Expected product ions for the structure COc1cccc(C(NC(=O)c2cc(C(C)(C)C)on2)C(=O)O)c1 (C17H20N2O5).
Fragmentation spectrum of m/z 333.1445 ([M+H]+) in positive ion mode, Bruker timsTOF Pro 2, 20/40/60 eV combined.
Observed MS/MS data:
287.1407: 97 [C16H19N2O3+] | 165.0558: 100 [C9H9O3+] |
152.0714: 70 [C8H10NO2+] | 137.0599: 13 [C8H9O2+] |
125.0348: 21 [C5H5N2O2+] | 109.0652: 61 [C7H9O+] |
94.0419: 23 [C6H6O+] | 77.0392: 16 [C6H5+]
CCS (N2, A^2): 186.1
